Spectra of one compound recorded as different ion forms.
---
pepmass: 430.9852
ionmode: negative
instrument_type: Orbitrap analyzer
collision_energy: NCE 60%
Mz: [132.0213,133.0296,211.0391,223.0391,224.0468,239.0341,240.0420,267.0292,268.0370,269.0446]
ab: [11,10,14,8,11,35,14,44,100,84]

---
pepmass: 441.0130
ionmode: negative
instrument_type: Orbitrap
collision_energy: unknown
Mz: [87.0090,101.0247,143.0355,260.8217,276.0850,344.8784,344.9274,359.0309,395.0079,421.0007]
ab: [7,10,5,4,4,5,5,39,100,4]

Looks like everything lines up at 396.0158 from 430.9852 as [M+Cl]-, 396.0148 from 441.0130 as [M+HCOO]- neutral.
FORMULA	C12H19Cl3O8
FRAGMENTS	from the [M+Cl]- precursor, 269.0446 C9H14ClO7-; 268.0370 C9H13ClO7-; 267.0292 C9H12ClO7-; 239.0341 C8H12ClO6-; 211.0391 C7H12ClO5-
SMILES	OCC1OC(OC2(CCl)OC(CCl)C(O)C2O)C(O)C(O)C1Cl
NAME	Trichlorogalactosucrose
